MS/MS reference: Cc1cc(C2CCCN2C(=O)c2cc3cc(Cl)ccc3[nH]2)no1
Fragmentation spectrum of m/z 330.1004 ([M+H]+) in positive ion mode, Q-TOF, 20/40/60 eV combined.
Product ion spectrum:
153.103[100]; 178.006[54]; 70.065[39]; 123.000[30]; 150.011[19]; 179.082[18]; 330.100[8]; 137.071[4]; 247.063[3]; 136.076[3]; 84.044[2]
